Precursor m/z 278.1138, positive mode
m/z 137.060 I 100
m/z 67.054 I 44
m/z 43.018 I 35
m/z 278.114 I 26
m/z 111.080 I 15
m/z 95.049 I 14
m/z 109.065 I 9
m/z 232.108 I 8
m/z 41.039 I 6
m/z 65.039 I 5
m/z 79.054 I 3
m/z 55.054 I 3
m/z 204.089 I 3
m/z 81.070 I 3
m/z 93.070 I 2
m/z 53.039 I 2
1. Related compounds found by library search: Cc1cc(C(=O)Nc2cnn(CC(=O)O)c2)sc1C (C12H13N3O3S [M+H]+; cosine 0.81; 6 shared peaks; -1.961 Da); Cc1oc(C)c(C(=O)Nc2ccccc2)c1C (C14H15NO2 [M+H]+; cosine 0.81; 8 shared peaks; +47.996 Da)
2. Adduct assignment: [M+H]+
3. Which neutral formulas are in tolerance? C13H15N3O4 (+1.0 ppm), C11H17F2N3OS (+1.7 ppm), C10H19ClF3NO2 (+3.2 ppm), C8H16ClN7O2 (+4.1 ppm); 10 CHNOPSFCl formulas within 5 ppm
4. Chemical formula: C13H15N3O4
5. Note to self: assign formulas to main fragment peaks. 137.060 C8H9O2+, 111.080 C7H11O+, 95.049 C6H7O+, 67.054 C5H7+, 43.018 C2H3O+
6. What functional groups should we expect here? carboxylic acid; amide; furan; pyrazole
7. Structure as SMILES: Cc1oc(C)c(C(=O)Nc2cnn(CC(=O)O)c2)c1C
8. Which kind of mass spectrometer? Orbitrap ID-X, MSn scans merged into one pseudo-MS2
9. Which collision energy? stepped or merged NCE 20/30/40/60
